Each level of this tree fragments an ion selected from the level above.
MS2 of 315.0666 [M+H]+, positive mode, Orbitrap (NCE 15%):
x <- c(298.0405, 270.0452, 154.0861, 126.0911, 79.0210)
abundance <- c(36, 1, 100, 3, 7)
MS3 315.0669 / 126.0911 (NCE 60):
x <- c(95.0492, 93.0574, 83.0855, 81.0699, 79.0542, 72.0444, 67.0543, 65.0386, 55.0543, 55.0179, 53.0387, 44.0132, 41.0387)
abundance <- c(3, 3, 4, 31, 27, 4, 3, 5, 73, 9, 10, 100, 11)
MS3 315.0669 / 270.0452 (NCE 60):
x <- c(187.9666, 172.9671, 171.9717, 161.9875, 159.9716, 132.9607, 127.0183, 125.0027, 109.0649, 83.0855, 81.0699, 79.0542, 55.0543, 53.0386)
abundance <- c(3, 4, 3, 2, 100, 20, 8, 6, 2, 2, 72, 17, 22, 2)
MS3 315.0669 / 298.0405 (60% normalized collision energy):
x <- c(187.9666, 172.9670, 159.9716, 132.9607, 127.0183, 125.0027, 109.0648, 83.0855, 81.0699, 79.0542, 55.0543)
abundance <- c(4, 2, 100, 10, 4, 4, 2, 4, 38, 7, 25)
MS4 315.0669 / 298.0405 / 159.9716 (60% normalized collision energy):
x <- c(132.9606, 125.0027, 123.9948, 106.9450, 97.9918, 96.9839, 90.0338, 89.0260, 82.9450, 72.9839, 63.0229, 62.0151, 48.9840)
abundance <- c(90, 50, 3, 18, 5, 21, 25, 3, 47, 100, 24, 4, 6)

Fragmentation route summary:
C14H17Cl2N2O2+, minus C7H5Cl2NO gives C7H12NO+
C14H17Cl2N2O2+, minus CH3NO gives C13H14Cl2NO+
C14H17Cl2N2O2+, minus H3N gives C14H14Cl2NO2+, minus C8H10O2 gives C6H4Cl2N+
Molecular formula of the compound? C14H16Cl2N2O2. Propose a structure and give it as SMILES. C(N)(=O)C1CCCCC1C(=O)Nc1ccc(Cl)c(Cl)c1. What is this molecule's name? Lu AF21934.
